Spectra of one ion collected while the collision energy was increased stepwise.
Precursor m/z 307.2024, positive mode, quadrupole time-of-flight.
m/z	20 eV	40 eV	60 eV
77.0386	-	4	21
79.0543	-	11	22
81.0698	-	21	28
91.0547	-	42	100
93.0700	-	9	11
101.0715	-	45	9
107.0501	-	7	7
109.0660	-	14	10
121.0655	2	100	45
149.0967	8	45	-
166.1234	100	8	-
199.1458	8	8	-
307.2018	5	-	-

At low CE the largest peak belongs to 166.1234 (C10H16NO+); by high CE, 91.0547 (C7H7+) is largest.
1. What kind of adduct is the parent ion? [M+H]+
2. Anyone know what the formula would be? C17H26N2O3
3. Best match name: 1-(4-hydroxycyclohexyl)-3-[1-(3-methylphenoxy)propan-2-yl]urea
4. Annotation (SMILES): Cc1cccc(OCC(C)NC(=O)NC2CCC(O)CC2)c1
